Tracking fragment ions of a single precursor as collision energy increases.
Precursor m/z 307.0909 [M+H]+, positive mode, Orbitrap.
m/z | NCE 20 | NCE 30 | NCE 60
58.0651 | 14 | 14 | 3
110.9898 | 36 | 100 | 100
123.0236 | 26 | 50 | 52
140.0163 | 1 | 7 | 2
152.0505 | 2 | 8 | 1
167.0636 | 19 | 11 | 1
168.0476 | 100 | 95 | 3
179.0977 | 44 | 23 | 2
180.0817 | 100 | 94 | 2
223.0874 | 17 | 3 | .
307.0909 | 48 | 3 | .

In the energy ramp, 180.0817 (C10H11FNO+) starts as the base peak and 110.9898 (C5H3OS+) ends as it.
Peak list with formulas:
223.0874 C11H12FN2O2+; 180.0817 C10H11FNO+; 179.0977 C10H12FN2+; 168.0476 C8H10NOS+; 167.0636 C8H11N2S+; 123.0236 C7H4FO+; 110.9898 C5H3OS+; 58.0651 C3H8N+
Write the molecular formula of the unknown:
C15H15FN2O2S
Give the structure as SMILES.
O=C(NCCCNC(=O)c1ccccc1F)c1cccs1
